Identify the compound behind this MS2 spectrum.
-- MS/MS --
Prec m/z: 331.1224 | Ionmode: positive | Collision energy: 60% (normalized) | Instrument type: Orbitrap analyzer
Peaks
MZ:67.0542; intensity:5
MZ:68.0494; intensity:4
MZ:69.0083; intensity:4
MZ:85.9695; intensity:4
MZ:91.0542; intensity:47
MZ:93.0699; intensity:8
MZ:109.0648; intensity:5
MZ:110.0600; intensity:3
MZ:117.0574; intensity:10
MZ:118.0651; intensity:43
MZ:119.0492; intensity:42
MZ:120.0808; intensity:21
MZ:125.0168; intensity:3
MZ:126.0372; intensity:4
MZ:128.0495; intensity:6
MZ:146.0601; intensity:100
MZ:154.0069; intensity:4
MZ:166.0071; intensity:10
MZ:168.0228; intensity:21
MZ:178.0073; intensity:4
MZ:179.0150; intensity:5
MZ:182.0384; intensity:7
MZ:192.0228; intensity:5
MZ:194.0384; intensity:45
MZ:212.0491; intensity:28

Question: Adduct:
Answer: [M+H]+
Question: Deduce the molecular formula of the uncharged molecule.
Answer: C16H18N4O2S
Question: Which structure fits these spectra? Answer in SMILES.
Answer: C1COCCC1c1nnc(NC(=O)N2Cc3ccccc3C2)s1
